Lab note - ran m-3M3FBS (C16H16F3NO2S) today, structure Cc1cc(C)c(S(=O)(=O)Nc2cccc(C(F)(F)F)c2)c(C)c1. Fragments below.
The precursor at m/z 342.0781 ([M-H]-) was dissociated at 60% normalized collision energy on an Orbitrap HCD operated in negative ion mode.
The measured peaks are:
large, 30-100% at m/z 159.030.
medium, 5-30% at m/z 158.022 [C7H3F3N-], 160.038 [C7H5F3N-], 165.038 [C9H9OS-].
small, 0-5% at m/z 218.098, 135.081.
